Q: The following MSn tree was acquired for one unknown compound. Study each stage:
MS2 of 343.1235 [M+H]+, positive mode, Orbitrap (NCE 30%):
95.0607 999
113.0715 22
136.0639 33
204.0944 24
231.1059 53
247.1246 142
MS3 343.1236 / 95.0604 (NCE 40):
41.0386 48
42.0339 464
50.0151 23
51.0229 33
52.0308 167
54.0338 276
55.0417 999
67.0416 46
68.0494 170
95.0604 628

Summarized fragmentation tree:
C14H20FN4O3S+, minus C9H13FN2O3S gives C5H7N2+
1. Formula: C14H19FN4O3S
2. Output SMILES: CC(CO)NS(=O)(=O)c1cc(F)ccc1NCc1ccn(C)n1
